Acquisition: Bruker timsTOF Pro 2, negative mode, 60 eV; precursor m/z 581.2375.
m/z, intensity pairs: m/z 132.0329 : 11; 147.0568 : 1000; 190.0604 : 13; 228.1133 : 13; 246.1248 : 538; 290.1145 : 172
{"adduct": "[2M-H]-", "neutral_mass": "291.1219", "formula": "C14H17N3O4", "precursor_ion": "C28H33N6O8-", "smiles": "CC(C)C(NC(=O)c1ccc2[nH]c(=O)n(C)c2c1)C(=O)O"}
